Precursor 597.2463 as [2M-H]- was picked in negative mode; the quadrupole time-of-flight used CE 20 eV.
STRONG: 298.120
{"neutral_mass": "299.1270", "formula": "C16H17N3O3"}
